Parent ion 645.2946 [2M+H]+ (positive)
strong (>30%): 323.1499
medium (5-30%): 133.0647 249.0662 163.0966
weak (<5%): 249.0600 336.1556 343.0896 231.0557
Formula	C18H18N4O2
Smiles	Cc1nn(C)c2ncc(NC(=O)C3CCc4cccc(O)c43)cc12
Instrument	Bruker timsTOF Pro 2
Collision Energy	60 eV
Ccs	242.9
